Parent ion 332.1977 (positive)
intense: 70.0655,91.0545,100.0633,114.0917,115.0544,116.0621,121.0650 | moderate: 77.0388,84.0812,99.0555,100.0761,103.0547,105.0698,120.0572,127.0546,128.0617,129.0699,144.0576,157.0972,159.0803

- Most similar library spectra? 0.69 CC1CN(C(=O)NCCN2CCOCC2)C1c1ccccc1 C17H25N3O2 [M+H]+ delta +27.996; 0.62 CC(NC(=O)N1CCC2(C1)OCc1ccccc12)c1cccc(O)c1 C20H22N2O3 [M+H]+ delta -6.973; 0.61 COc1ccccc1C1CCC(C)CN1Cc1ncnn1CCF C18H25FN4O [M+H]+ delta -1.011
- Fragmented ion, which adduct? [M+H]+
- Which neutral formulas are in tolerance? C16H30NO4P (-2.5 ppm), C18H25N3O3 (+2.5 ppm), C15H26F5NO (-9.2 ppm); 24 CHNOPSFCl formulas within 10 ppm
- Formula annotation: C18H25N3O3
- formula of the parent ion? C18H26N3O3+
- Assign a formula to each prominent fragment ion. 121.0650 C8H9O+, 116.0621 C9H8+, 115.0544 C9H7+, 114.0917 C6H12NO+, 91.0545 C7H7+
- Going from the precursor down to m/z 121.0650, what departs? C10H17N3O2
- Compound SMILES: C#CCOc1ccc(CCNC(=O)NCCN2CCOCC2)cc1
- Which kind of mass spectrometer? Bruker timsTOF Pro 2
- Energy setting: 60 eV
- CCS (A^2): 173.9
